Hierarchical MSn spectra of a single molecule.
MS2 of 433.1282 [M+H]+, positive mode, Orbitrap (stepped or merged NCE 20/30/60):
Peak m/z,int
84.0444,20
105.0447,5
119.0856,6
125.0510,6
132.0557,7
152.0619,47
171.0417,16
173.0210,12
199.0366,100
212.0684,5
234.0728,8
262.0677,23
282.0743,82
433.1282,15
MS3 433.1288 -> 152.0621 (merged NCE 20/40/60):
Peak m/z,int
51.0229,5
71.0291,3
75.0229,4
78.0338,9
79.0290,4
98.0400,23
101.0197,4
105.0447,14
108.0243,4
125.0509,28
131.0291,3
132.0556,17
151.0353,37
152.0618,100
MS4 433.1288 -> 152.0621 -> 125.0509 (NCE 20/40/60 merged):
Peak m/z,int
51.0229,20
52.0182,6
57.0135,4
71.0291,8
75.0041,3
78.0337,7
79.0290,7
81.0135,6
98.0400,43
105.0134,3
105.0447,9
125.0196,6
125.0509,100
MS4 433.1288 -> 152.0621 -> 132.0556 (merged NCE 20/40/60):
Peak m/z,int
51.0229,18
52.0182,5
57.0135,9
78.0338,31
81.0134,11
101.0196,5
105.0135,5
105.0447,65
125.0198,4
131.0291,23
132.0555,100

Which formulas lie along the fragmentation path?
C21H17F4N4O2+ -(C14H10F3NO2)-> C7H7FN3+ -(CHN)-> C6H6FN2+
C21H17F4N4O2+ -(C14H10F3NO2)-> C7H7FN3+ -(FH)-> C7H6N3+
Q: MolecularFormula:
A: C21H16F4N4O2
Q: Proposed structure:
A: CC1=C(C(=O)Nc2cc3cn[nH]c3cc2F)C(c2ccc(C(F)(F)F)cc2)CC(=O)N1
